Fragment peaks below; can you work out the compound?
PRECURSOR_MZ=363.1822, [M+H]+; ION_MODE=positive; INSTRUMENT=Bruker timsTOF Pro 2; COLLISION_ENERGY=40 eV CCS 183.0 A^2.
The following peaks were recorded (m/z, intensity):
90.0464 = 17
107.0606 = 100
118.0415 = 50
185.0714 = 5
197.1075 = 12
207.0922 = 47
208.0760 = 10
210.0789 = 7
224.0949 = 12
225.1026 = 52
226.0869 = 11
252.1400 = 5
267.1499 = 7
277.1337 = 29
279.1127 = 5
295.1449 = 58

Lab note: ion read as [M+H]+, so M = 363.1822 - 1.0073 = 362.1749 Da.
There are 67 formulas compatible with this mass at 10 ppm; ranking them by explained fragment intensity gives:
C12H24FN8O2P +1.5 ppm, 99%
C21H22N4O2 +1.8 ppm, 99%
C11H20F2N10O2 +2.9 ppm, 99%
C13H26N6O4S +3.6 ppm, 94%
Coverage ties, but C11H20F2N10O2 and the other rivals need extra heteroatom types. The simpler C21H22N4O2 is right (+1.8 ppm; RDBE 13).
Annotated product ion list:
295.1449 C18H19N2O2+, loss of C3H4N2
277.1337 C18H17N2O+, loss of C3H6N2O
225.1026 C14H13N2O+, loss of C7H10N2O
224.0949 C14H12N2O+, loss of C7H11N2O
208.0760 C14H10NO+, loss of C7H13N3O
207.0922 C14H11N2+, loss of C7H12N2O2
197.1075 C13H13N2+, loss of C8H10N2O2
107.0606 C6H7N2+, loss of C15H16N2O2
90.0464 C7H6+, loss of C14H17N4O2
Substructures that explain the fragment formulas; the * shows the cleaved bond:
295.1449 *Cc1ccc(C(=O)Nc2ccc(NC(=O)C(C)C)cc2)cc1
225.1026 *Cc1ccc(C(=O)Nc2ccc(N*)cc2)cc1
224.0949 *Cc1ccc(C(=O)Nc2ccc(N*)cc2)cc1
208.0760 *Cc1ccc(C(=O)Nc2ccc(*)cc2)cc1
The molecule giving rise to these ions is CC(C)C(=O)Nc1ccc(NC(=O)c2ccc(Cn3cccn3)cc2)cc1 (C21H22N4O2).
